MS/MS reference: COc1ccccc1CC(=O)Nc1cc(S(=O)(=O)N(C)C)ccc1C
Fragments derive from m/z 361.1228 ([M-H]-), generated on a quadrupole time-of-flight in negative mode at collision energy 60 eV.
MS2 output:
105.0586  20 [C7H7N-], 106.0435  100 [C7H6O-], 131.0380  12 [C8H5NO-], 221.0813  3
